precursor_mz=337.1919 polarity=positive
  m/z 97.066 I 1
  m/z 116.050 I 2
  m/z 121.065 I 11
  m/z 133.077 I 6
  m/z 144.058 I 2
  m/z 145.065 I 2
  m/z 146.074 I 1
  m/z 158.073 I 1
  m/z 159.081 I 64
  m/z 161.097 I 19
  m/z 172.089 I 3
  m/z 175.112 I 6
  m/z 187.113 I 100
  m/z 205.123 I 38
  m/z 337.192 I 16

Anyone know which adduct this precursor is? [M+H]+
State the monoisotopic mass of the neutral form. 336.1838
Which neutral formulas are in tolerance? C15H30Cl2N4 (-0.4 ppm), C21H24N2O2 (+2.5 ppm), C18H28ClF3 (+4.3 ppm), C10H24N8O5 (-7.0 ppm), C19H23F3N2 (+9.8 ppm); 32 CHNOPSFCl formulas within 10 ppm
Composition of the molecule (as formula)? C21H24N2O2
Loss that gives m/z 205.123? C8H8N2
Q: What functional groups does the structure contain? methoxy; secondary amine; nitrile; benzene ring
Q: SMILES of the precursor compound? COc1ccc(C2(CNCc3ccc(C#N)cc3)CCOCC2)cc1
MS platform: Bruker timsTOF Pro 2
Energy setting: 20 eV
CCS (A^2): 187.2
